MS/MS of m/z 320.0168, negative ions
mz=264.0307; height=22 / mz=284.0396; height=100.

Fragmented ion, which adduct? [M+Cl]-. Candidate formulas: C12H10ClF2N3O (-2.3 ppm), C9H13F2NO5S (-3.0 ppm), C16H4FN5 (+8.2 ppm); 39 CHNOPSFCl formulas within 10 ppm. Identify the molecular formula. C12H10ClF2N3O. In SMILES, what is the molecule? Cc1ccc(C(=O)Nc2cnn(C(F)F)c2)cc1Cl. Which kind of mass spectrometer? Bruker timsTOF Pro 2. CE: 20 eV. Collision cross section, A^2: 168.9.
